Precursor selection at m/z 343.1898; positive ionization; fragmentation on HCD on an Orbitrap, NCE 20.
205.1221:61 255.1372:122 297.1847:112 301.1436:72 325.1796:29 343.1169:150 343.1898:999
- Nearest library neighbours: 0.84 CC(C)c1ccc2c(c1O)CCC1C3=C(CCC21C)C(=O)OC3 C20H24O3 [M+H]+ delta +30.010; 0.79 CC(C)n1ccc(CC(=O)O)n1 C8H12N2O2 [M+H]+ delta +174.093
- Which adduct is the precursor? [M+H]+
- Formula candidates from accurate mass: C21H26O4 (-1.7 ppm), C22H27FS (+2.3 ppm), C12H25F3N6S (+3.4 ppm), C14H31FN2O2S2 (+4.2 ppm); 21 CHNOPSFCl formulas within 5 ppm
- From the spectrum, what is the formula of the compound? C21H26O4
- Parent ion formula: C21H27O4+
- Assign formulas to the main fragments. 301.1436 C18H21O4+; 297.1847 C20H25O2+; 255.1372 C17H19O2+; 205.1221 C13H17O2+
- Compound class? Lipids and lipid-like molecules / Steroids and steroid derivatives
- Functional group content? lactone, phenol, methoxy, benzene ring
- Translate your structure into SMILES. C1CC2C3=C(CCC2(C)c2c(O)cc(C(C)C)c(OC)c21)C(=O)OC3
- Annotated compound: Neotriptophenolide
- Which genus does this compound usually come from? Tripterygium
